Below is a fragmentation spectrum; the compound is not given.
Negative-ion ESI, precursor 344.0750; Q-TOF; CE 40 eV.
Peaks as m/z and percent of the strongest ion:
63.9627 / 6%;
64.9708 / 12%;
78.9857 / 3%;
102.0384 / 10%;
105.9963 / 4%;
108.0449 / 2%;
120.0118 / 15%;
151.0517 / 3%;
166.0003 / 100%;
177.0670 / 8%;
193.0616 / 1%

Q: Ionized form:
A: [M-H]-
Q: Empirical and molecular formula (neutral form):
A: C13H19N3O4S2
Q: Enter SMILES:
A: COc1ccc(C(=O)NCCS(=O)(=O)N2CCSCC2)cn1
